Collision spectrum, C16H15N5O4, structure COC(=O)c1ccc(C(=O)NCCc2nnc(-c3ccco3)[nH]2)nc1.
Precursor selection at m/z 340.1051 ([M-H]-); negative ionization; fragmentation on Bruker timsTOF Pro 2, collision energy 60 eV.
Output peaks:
120.056  100 [C6H6N3-], 148.051  19 [C7H6N3O-], 94.029  16 [C5H4NO-], 79.019  13, 132.056  8 [C7H6N3-], 160.051  7 [C8H6N3O-], 119.050  5, 105.033  5, 92.014  4 [C5H2NO-], 106.041  3 [C5H4N3-]
CCS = 248.6
